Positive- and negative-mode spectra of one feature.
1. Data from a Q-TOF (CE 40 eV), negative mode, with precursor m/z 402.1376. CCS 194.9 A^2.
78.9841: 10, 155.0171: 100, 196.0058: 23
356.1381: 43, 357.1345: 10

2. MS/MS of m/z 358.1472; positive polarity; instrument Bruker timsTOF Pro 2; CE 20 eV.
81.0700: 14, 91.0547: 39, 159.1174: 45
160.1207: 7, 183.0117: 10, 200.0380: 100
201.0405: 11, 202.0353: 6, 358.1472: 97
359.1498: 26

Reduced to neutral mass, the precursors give 357.1394 from 402.1376 as [M+HCOO]-; 357.1399 from 358.1472 as [M+H]+.
FORMULA	C20H23NO3S
FRAGMENTS	from the [M+HCOO]- precursor, 196.0058 C8H6NO3S-, 155.0171 C7H7O2S-, 78.9841 CH3O2S-
SMILES	CS(=O)(=O)c1cccc(C(=O)NCC2(c3ccccc3)CCCC2)c1
